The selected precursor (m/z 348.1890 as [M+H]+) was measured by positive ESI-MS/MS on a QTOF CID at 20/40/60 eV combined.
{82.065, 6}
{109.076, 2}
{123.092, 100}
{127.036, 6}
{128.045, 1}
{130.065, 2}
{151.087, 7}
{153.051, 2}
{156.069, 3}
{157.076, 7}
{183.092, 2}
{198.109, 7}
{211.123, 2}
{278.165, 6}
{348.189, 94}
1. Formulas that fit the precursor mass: C19H23F2N3O (+2.3 ppm), C11H22FN9O3 (-3.6 ppm), C11H27F2N5O3S (+4.2 ppm); 36 CHNOPSFCl formulas within 10 ppm
2. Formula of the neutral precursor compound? C19H23F2N3O
3. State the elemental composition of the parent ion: C19H24F2N3O+
4. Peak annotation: 278.165 C18H20N3+, 198.109 C11H14F2N+, 151.087 C8H11N2O+, 127.036 C7H5F2+, 123.092 C7H11N2+
5. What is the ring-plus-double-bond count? 9
6. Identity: 1-[3-(2,5-difluorophenyl)piperidin-1-yl]-2-(1,3,5-trimethyl-1H-pyrazol-4-yl)ethan-1-one
7. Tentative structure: Cc1nn(C)c(C)c1CC(=O)N1CCCC(c2cc(F)ccc2F)C1
